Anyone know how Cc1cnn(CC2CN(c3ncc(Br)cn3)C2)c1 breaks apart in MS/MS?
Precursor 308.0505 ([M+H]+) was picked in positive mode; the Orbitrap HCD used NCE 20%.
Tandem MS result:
135.0916 6 [C8H11N2+]
185.9665 2 [C5H5BrN3+]
225.9976 26 [C8H9BrN3+]
308.0506 100 [C12H15BrN5+]
